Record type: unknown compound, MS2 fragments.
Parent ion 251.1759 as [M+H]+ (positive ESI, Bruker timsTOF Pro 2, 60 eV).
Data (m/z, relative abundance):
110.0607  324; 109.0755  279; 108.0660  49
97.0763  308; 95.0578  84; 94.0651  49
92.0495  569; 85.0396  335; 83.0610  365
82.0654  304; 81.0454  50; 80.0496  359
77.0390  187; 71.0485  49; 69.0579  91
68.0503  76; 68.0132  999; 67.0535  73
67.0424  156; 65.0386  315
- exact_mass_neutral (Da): 250.1681
- Precursor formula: C14H23N2O2+
- Formula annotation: C14H22N2O2
- Structure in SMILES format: c1(CC2CCCO2)noc(C2CCCCCC2)n1
- So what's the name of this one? 5-cycloheptyl-3-[(oxolan-2-yl)methyl]-1,2,4-oxadiazole
